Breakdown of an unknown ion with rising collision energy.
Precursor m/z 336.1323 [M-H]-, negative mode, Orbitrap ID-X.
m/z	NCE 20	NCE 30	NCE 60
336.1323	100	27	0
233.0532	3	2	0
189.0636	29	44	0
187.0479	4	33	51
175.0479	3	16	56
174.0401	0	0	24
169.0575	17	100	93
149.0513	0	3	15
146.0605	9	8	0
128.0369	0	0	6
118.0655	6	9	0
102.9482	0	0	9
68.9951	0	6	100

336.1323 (C17H17F3N3O-) dominates at low energy and 68.9951 (CF3-) at high energy.
Assign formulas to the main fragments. 189.0636 C8H8F3N2-; 187.0479 C8H6F3N2-; 175.0479 C7H6F3N2-; 174.0401 C7H5F3N2-; 169.0575 C8H7F2N2-; 149.0513 C8H6FN2-; 68.9951 CF3-. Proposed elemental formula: C17H18F3N3O. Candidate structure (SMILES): n1(CC(=O)NC(C)c2ccccc2)nc(C(F)(F)F)cc1C1CC1.
